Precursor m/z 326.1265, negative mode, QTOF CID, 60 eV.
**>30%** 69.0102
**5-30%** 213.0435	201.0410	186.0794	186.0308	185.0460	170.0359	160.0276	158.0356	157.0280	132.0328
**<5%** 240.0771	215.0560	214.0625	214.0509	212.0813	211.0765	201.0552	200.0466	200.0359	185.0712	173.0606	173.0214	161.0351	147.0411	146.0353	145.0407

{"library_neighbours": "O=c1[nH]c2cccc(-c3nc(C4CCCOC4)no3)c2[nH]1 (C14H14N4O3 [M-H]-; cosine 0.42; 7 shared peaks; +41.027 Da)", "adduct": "[M-H]-", "neutral_mass": "327.1331", "candidate_formulas": "C16H17N5O3 (+1.9 ppm), C12H23ClFN3O4 (-7.1 ppm), C9H22FN7OS2 (+8.1 ppm); 41 CHNOPSFCl formulas within 10 ppm", "formula": "C16H17N5O3", "fragments": "212.0813 C12H10N3O-; 186.0308 C9H4N3O2-; 170.0359 C9H4N3O-; 158.0356 C8H4N3O-; 69.0102 C2HN2O-", "smiles": "o1cnc(CN(C)C(=O)c2ccc3c(c2)[nH]c(=O)n3CC2CC2)n1"}
